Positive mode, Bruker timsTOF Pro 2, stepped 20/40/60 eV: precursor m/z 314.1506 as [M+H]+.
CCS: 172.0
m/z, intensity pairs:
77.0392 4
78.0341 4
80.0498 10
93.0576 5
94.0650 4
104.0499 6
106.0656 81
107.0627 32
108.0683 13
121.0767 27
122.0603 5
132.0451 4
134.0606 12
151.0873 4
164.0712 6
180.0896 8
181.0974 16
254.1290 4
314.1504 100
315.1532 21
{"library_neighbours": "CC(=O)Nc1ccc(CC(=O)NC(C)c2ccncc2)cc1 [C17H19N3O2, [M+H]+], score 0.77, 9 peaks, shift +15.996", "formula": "C17H19N3O3", "smiles": "COC(=O)CC(NC(=O)CCc1ccncc1)c1ccncc1"}
